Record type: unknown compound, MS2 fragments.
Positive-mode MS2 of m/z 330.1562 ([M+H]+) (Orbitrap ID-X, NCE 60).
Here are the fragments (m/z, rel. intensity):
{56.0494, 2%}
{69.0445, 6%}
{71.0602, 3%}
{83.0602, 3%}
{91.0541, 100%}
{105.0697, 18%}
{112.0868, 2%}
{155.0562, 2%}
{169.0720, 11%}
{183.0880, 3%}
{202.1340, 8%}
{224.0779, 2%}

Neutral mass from [M+H]+: 330.1562 - 1.0073 = 329.1489 Da.
Neutral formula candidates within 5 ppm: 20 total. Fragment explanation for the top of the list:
C16H19N5O3 +0.4 ppm, 100%
C14H21F2N5S +1.1 ppm, 92%
C11H20ClN9O +3.0 ppm, 95%
C13H20FN5O4 -3.1 ppm, 100%
C10H20N9O2P +3.5 ppm, 100%
Tied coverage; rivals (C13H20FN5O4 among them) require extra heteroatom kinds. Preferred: C16H19N5O3, +0.4 ppm, RDBE 10.
Working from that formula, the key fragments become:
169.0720 C6H9N4O2+, loss of C10H11NO
105.0697 C8H9+, loss of C8H11N5O3
91.0541 C7H7+, loss of C9H13N5O3; benzyl/tropylium
69.0445 C3H5N2+, loss of C13H15N3O3
We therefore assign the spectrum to COc1nc(OC)nc(N2CCN(Cc3ccccc3)C(=O)C2)n1, a compound of formula C16H19N5O3.
